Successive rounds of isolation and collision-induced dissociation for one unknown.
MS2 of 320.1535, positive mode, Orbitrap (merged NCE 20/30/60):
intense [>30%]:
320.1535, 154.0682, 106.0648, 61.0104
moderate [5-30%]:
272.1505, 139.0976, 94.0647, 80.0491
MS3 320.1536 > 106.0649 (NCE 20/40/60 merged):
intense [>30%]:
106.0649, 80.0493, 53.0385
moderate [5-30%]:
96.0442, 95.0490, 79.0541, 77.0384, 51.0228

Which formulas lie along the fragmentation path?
C15H22N5OS+ -(C8H14N4OS)-> C7H8N+
- What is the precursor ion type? [M+H]+
- What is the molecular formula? C15H21N5OS
- Connectivity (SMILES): C1CCC1c1nc(NC(=O)C(CCSC)n2cccc2)n[nH]1
